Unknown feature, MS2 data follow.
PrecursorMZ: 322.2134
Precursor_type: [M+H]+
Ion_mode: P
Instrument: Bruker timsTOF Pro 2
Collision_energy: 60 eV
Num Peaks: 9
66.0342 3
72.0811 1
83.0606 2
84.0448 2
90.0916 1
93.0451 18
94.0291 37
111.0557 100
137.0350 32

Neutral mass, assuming [M+H]+: 322.2134 - 1.0073 = 321.2061 Da.
Of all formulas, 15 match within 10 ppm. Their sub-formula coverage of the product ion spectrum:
C10H27N9OS +0.6 ppm, 72%
C15H32NO4P -2.4 ppm, 78%
C17H27N3O3 +2.7 ppm, 100%
C15H24FN7 -5.0 ppm, 84%
m/z 137.0350 fits C17H27N3O3 (as C6H5N2O2+) and rules out C15H24FN7.
Looks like C17H27N3O3 is the answer: fragments fit, +2.7 ppm, RDBE 6.
Subformula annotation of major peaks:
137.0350 C6H5N2O2+, loss of C11H23NO
111.0557 C5H7N2O+, loss of C12H21NO2
94.0291 C5H4NO+, loss of C12H24N2O2
93.0451 C5H5N2+, loss of C12H23NO3
66.0342 C4H4N+, loss of C13H24N2O3
Annotated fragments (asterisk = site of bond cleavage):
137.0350 *Oc1cccnc1NC(*)=O
94.0291 *Oc1cccnc1*
93.0451 *Nc1ncccc1*
Assigned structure CC(CO)CNC(=O)Nc1ncccc1OCC1CCCCC1; molecular formula C17H27N3O3.
